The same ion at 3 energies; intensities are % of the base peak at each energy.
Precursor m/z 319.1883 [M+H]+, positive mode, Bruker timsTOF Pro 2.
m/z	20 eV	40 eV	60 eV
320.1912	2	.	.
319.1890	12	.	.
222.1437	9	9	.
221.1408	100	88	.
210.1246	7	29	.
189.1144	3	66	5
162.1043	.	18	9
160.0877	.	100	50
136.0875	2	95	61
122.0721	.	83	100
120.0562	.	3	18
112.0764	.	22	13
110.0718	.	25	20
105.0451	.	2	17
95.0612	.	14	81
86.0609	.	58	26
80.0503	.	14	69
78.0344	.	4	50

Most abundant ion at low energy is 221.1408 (C11H17N4O+); at high energy it is 122.0721 (C6H8N3+).
Question: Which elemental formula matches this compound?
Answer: C15H22N6O2
Question: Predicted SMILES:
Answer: CCc1nc(CN2CC(OC)CC2c2nc(C3CC3)n[nH]2)no1
Question: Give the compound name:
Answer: 3-{[(2S,4R)-2-(3-cyclopropyl-1H-1,2,4-triazol-5-yl)-4-methoxypyrrolidin-1-yl]methyl}-5-ethyl-1,2,4-oxadiazole
